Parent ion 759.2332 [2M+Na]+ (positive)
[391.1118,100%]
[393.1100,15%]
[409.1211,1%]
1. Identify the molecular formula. C17H19ClF2N4O
2. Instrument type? Bruker timsTOF Pro 2
3. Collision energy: 40 eV
4. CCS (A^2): 264.8
